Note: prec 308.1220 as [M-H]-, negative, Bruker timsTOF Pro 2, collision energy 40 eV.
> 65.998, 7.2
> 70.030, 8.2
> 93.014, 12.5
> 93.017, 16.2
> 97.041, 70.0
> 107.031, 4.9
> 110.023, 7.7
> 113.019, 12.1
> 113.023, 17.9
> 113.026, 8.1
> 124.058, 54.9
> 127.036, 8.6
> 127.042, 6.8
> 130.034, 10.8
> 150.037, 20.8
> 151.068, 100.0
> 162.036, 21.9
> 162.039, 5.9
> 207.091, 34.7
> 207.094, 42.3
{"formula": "C15H17F2N3O2", "precursor_ion": "C15H16F2N3O2-", "fragments": "207.094 C11H12FN2O-, 113.019 C6H3F2-, 93.014 C6H2F-", "smiles": "Cc1cc(NC(=O)C(C)N(C)Cc2ccc(F)cc2F)on1"}
